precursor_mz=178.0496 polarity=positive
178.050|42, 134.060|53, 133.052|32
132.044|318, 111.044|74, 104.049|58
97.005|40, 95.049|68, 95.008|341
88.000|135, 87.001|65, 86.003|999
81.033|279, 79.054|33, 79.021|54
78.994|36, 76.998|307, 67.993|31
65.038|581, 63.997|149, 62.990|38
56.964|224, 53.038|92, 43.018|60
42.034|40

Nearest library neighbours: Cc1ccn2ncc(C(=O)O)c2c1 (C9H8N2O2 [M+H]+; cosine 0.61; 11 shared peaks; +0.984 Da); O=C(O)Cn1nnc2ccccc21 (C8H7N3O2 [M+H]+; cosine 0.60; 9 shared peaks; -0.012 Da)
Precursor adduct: [M+H]+
Molecular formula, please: C9H7NO3
Which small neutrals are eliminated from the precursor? CO2 (carbon dioxide) to 134.060, CH2O2 (formic acid (or H2O + CO)) to 132.044
Translate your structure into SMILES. Cc1nc2ccc(C(=O)O)cc2o1
Which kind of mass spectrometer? Orbitrap ID-X
Energy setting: 60% (normalized)
